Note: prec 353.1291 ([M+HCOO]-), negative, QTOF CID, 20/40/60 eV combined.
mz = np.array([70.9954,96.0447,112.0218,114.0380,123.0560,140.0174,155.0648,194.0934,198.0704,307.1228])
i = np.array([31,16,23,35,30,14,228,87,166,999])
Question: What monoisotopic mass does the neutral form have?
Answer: 308.1307
Question: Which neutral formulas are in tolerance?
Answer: C14H20N4O2S (+0.6 ppm), C12H22FN2O4P (+2.5 ppm), C11H18F6N2O (-4.7 ppm), C10H20N4O7 (-7.5 ppm); 34 CHNOPSFCl formulas within 10 ppm
Question: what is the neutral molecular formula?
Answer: C14H20N4O2S
Question: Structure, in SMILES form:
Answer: Cc1nc(C)c(C(C)NC(=O)NCc2c(C)noc2C)s1
